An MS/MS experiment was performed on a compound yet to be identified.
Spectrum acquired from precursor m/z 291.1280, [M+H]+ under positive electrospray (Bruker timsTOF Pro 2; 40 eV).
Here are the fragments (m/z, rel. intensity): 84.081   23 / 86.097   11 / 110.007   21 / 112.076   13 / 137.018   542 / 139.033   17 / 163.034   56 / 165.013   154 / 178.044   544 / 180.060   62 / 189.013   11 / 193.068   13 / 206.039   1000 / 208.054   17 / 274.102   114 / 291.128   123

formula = C14H18N4OS
smiles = Cc1nc(N)c2c(C)c(C(=O)N3CCCC3C)sc2n1
